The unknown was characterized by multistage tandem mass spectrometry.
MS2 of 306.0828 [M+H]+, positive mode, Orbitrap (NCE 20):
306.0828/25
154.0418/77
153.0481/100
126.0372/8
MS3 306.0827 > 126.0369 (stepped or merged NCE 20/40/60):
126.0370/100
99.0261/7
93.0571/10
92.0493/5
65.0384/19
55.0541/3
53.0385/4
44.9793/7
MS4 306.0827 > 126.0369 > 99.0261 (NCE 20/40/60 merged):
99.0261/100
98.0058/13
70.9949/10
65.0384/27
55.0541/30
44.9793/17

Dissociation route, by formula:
C15H17ClN3S+ -(C9H9ClN2)-> C6H8NS+ -(CHN)-> C5H7S+
So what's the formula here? C15H16ClN3S
Any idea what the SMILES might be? CC(=NNc1nc2c(s1)CCCC2)c1ccc(Cl)cc1
